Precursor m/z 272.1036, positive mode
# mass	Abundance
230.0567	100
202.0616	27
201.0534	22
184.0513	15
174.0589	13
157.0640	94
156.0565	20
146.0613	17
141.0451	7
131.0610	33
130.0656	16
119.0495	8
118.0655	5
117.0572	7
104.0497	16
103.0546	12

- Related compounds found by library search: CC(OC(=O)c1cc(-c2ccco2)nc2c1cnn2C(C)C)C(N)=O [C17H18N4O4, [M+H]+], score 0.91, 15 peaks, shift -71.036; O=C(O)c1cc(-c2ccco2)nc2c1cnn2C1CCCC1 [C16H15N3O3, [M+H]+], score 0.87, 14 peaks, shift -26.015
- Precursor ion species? [M+H]+
- Give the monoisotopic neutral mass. 271.0957
- Predicted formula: C14H13N3O3
- Interpreted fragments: 230.0567 C11H8N3O3+, 202.0616 C10H8N3O2+, 184.0513 C10H6N3O+, 156.0565 C9H6N3+, 141.0451 C9H5N2+
- SMILES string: CC(C)n1ncc2c(C(=O)O)cc(-c3ccco3)nc21
- Name: 6-(furan-2-yl)-1-(propan-2-yl)-1H-pyrazolo[3,4-b]pyridine-4-carboxylic acid
- Instrument: Bruker timsTOF Pro 2
- Collision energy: 40 eV
- CCS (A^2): 160.4
